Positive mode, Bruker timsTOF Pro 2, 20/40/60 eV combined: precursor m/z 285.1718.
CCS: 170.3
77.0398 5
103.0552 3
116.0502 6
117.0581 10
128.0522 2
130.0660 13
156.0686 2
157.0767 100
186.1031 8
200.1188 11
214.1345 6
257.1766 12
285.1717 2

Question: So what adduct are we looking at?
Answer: [M+H]+
Question: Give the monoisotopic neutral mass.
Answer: 284.1637
Question: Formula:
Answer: C16H20N4O
Question: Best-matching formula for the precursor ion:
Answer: C16H21N4O+
Question: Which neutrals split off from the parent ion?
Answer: CO (carbon monoxide) to 257.1766
Question: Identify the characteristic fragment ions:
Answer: 77.0398 = phenyl
Question: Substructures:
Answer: lactam, tertiary amine, benzene ring, pyrazole
Question: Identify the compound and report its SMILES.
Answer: CC1C(=O)NCCCN1Cc1ccn(-c2ccccc2)n1
